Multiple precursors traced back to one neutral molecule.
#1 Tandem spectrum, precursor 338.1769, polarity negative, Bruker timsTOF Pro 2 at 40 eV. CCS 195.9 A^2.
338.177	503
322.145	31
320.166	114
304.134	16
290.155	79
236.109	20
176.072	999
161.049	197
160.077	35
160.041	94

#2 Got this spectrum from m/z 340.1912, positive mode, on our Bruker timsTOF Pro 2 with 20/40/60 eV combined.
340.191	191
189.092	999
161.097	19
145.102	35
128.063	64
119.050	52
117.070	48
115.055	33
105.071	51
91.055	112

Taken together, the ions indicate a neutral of 339.1842 from 338.1769 as [M-H]-; 339.1839 from 340.1912 as [M+H]+.
Formula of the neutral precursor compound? C21H25NO3
Base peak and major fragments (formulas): from the [M+H]+ precursor, 189.092 C12H13O2+, 128.063 C10H8+, 119.050 C8H7O+, 105.071 C8H9+, 91.055 C7H7+
Structure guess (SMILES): CC(C)c1ccc(O)c(NC(=O)c2cccc(C3CCCOC3)c2)c1
Identify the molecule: N-[2-hydroxy-5-(propan-2-yl)phenyl]-3-(oxan-3-yl)benzamide
